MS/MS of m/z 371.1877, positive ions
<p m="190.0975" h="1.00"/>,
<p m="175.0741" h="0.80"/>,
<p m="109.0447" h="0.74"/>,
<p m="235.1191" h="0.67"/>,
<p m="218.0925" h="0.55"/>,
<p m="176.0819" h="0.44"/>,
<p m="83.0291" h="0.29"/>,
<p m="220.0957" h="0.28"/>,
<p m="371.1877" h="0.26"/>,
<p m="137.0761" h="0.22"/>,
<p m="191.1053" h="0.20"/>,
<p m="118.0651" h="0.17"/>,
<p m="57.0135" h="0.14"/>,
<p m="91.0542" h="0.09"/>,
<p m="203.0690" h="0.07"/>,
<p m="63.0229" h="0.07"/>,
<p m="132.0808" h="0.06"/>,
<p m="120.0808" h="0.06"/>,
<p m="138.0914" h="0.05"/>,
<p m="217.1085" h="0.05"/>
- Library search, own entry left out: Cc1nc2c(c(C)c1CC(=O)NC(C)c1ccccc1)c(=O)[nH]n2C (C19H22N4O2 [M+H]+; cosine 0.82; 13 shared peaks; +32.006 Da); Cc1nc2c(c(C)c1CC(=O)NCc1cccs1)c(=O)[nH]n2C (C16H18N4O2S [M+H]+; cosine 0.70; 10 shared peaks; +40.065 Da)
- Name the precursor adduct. [M+H]+
- Molecular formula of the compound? C20H23FN4O2
- What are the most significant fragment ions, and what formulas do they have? 235.1191 C11H15N4O2+; 218.0925 C11H12N3O2+; 190.0975 C10H12N3O+; 175.0741 C9H9N3O+; 109.0447 C7H6F+
- Putative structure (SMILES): Cc1nc2c(c(C)c1CC(=O)NC(C)(C)c1ccc(F)cc1)c(=O)[nH]n2C
- MS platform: Orbitrap ID-X, MSn scans merged into one pseudo-MS2
- Energy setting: NCE 20/40/45/60 merged
